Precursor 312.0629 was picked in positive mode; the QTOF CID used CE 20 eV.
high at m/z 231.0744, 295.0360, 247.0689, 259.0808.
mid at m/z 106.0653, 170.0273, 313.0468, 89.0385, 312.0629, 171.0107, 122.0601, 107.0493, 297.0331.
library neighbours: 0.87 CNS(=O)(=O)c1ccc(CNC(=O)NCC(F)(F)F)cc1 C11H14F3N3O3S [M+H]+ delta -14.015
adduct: [M+H]+
candidate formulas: C10H12F3N3O3S (+1.5 ppm), C13H6FN7O2 (-3.5 ppm), C9H10N7O4P (+7.8 ppm), C7H16F3N3O3S2 (-9.3 ppm); 66 CHNOPSFCl formulas within 10 ppm
formula: C10H12F3N3O3S
smiles: NS(=O)(=O)c1ccc(CNC(=O)NCC(F)(F)F)cc1
